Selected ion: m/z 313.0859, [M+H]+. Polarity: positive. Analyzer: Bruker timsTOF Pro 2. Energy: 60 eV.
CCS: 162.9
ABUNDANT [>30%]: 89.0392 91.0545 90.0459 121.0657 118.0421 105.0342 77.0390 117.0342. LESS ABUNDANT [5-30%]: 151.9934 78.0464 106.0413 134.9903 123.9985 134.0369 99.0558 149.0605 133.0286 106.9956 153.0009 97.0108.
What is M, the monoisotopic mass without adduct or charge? 312.0780
Possible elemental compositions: C13H13F5O3 (+0.4 ppm), C10H17FN2O6S (-1.6 ppm), C13H16N2O5S (+2.0 ppm), C11H21O6PS (-3.3 ppm), C11H13FN6O2S (-5.9 ppm); 67 CHNOPSFCl formulas within 10 ppm
Identify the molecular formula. C13H16N2O5S
Diagnostic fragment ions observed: 105.0342 = benzoyl, 77.0390 = phenyl
What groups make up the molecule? ester, lactam, methoxy, sulfonamide, benzene ring
Give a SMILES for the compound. COC(=O)c1ccc(C)c(S(=O)(=O)N2CC(=O)N(C)C2)c1
